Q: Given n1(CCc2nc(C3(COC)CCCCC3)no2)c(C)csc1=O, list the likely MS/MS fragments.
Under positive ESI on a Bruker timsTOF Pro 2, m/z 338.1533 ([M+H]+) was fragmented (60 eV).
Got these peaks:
ions = {67.0546: 35, 77.0393: 27, 91.0548: 29, 93.0706: 62, 95.0863: 98, 108.0818: 17, 109.0769: 29, 116.0176: 29, 120.0817: 43, 124.1005: 28, 137.1083: 100, 169.1342: 99}
Ion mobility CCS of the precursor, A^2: 175.5
